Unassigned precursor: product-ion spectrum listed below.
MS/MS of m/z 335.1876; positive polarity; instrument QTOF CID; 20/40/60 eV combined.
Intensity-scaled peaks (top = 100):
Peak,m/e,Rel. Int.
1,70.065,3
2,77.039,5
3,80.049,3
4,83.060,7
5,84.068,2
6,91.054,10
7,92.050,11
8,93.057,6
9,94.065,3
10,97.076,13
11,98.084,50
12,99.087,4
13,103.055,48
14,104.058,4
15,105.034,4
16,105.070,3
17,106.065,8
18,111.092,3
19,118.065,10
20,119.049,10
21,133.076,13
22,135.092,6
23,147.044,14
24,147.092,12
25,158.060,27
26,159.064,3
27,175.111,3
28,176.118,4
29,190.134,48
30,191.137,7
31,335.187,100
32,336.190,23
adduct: [M+H]+
neutral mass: 334.1794
precursor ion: C20H23N4O+
fragments: 190.134 C11H16N3+; 158.060 C10H8NO+; 147.092 C9H11N2+; 133.076 C8H9N2+; 118.065 C8H8N+; 98.084 C5H10N2+; 97.076 C5H9N2+; 92.050 C6H6N+
formula: C20H22N4O
smiles: c1ccc(-c2cnc(CN3CCN(Cc4ccccn4)CC3)o2)cc1
